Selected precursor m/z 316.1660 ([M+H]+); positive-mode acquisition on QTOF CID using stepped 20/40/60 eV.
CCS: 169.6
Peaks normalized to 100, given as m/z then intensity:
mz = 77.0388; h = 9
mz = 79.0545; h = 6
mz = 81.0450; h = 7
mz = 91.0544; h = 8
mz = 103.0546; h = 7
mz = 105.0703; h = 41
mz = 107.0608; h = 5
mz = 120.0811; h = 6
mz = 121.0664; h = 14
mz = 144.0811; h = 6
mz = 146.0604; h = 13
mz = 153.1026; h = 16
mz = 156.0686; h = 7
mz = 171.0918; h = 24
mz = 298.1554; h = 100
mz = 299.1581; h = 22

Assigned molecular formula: C17H21N3O3. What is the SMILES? O=C(NCc1cccc(CO)c1)C1CCCOC1c1cn[nH]c1.
